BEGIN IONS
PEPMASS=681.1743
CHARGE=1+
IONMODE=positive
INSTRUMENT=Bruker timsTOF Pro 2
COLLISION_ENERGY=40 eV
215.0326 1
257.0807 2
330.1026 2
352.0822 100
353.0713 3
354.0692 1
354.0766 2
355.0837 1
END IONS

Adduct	[2M+Na]+
Formula	C14H19NO6S
